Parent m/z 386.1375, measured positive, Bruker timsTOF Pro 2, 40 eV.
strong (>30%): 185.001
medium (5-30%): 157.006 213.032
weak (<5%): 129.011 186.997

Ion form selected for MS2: [M+H]+
Composition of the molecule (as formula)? C18H24ClNO6
Canonical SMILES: OC(=O)CCN(C(=O)c1cc(Cl)c(OCC)c(OC)c1)C1CCOCC1
